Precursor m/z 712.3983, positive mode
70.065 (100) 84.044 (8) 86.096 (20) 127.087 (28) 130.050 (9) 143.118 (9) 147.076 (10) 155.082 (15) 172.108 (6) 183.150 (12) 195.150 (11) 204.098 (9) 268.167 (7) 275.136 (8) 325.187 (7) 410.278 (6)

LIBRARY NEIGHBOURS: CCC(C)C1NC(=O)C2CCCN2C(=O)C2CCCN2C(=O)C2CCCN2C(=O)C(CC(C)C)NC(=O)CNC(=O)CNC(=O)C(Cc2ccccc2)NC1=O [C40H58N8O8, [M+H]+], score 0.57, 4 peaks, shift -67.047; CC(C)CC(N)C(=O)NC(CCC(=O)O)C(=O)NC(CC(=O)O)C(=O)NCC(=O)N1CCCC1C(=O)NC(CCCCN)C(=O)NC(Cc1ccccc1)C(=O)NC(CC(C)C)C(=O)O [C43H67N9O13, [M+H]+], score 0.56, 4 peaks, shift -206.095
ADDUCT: [M+H]+
FORMULA: C31H53N9O10
DIAGNOSTIC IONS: 86.096 = leucine/isoleucine immonium, 70.065 = pyrrolinium (proline/pyrrolidine immonium)
GROUPS: carboxylic acid, amide, primary amine, pyrrolidine
SMILES: CCC(C)C(NC(=O)CNC(=O)C(CC(C)C)NC(=O)C1CCCN1C(=O)CN)C(=O)NC(C)C(=O)NCC(=O)NC(CCC(N)=O)C(=O)O
NAME: Gplgiagq
INSTRUMENT: Orbitrap ID-X, MSn scans merged into one pseudo-MS2
COLLISION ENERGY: merged NCE 20/30/40/60
